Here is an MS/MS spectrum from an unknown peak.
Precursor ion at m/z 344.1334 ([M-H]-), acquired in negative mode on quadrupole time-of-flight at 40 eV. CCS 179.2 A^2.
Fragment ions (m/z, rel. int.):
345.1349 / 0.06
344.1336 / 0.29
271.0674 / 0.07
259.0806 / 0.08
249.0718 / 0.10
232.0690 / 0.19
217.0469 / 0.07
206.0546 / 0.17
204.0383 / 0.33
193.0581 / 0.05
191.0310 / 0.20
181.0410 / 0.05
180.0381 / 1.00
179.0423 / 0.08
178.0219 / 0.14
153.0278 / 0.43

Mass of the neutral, [M-H]- basis: 344.1334 + 1.0073 = 345.1407 Da
Formula: C17H17F2N5O, +1.6 ppm, RDBE 11 (one of 58 candidates at 10 ppm).
Observed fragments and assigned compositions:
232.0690 C12H8F2N3-, loss of C5H8N2O
206.0546 C10H6F2N3-, loss of C7H10N2O
204.0383 C10H4F2N3-, loss of C7H12N2O
193.0581 C10H7F2N2-, loss of C7H9N3O
180.0381 C8H4F2N3-, loss of C9H12N2O
179.0423 C9H5F2N2-, loss of C8H11N3O
178.0219 C8H2F2N3-, loss of C9H14N2O
Compound: Cn1cc(C2OCCCC2Nc2ncnc3cc(F)c(F)cc23)cn1; Formula: C17H17F2N5O
